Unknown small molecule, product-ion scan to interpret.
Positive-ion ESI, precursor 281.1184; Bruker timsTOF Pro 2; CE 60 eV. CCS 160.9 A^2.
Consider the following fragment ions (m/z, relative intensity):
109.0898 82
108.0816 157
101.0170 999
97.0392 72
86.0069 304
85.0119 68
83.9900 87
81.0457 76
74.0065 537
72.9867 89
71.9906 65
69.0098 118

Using [M+H]+, the arithmetic 281.1184 - 1.0073 gives 280.1111 Da for M.
27 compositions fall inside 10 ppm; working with C11H16N6OS (+1.8 ppm; RDBE 7).
Explained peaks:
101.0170 C3H5N2S+, loss of C8H12N4O
97.0392 C4H5N2O+, loss of C7H12N4S
81.0457 C4H5N2+, loss of C7H12N4OS
69.0098 C2HN2O+, loss of C9H16N4S
Cleaved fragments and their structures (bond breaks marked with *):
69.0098 *c1noc(*)n1
Pretty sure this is n1c(C(C)C)noc1C(C)Sc1nnnn1CC=C - formula checks out as C11H16N6OS.
